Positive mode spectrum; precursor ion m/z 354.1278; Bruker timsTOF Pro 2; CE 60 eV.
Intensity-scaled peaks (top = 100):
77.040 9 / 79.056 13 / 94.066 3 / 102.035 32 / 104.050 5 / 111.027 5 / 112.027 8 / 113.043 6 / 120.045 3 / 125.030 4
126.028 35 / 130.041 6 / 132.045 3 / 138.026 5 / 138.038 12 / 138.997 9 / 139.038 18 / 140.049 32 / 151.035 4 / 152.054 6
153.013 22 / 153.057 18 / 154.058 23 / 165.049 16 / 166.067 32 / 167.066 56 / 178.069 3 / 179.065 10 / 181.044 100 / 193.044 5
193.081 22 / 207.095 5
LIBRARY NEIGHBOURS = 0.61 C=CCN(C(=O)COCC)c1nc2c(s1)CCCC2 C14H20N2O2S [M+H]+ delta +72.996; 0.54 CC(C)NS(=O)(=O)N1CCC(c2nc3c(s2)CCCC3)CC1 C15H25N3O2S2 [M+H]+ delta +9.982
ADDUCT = [M+H]+
NEUTRAL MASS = 353.1198
FORMULA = C19H19N3O2S
SMILES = C=CCN(C(=O)COc1ccc(C#N)cc1)c1nc2c(s1)CCCC2
